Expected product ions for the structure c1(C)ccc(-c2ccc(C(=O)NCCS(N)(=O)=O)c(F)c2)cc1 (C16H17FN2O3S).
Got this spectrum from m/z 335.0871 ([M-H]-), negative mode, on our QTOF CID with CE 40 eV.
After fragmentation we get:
Dominant (above 30% of base peak): 79.9813 [H2NO2S-]
Intermediate (5-30%): 78.9732 [HNO2S-], 93.9970 [CH4NO2S-], 105.9971 [C2H4NO2S-], 149.0030 [C3H5N2O3S-], 165.0706, 185.0772 [C13H10F-]
Minor (below 5%): 61.9700 [NOS-], 63.9624 [O2S-], 182.0979 [C13H12N-]
